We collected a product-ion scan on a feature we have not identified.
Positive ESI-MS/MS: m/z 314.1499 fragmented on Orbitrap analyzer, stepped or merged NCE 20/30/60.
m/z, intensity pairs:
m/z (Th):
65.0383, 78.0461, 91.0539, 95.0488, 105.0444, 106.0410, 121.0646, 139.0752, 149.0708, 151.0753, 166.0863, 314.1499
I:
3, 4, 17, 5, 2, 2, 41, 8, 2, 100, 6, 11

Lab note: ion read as [M+H]+, so M = 314.1499 - 1.0073 = 313.1426 Da.
With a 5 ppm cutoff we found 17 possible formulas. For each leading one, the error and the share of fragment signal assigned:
C17H19N3O3 -0.1 ppm, 100%
C11H20N7O2P +3.2 ppm, 100%
C14H20FN3O4 -3.7 ppm, 100%
Coverage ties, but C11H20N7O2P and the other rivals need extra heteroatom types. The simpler C17H19N3O3 is right (-0.1 ppm; RDBE 10).
Peak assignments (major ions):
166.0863 C9H12NO2+, loss of C8H8N2O
151.0753 C9H11O2+, loss of C8H9N3O
139.0752 C8H11O2+, loss of C9H9N3O
121.0646 C8H9O+, loss of C9H11N3O2; methoxybenzyl
95.0488 C6H7O+, loss of C11H13N3O2
91.0539 C7H7+, loss of C10H13N3O3; benzyl/tropylium
78.0461 C6H6+, loss of C11H14N3O3
Which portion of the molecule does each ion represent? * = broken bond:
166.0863 *NCc1ccc(OC)cc1OC
151.0753 *Cc1ccc(OC)cc1OC
139.0752 *c1ccc(OC)cc1OC
These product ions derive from COc1ccc(CNC(=O)c2cc(C3CC3)ncn2)c(OC)c1, molecular formula C17H19N3O3.
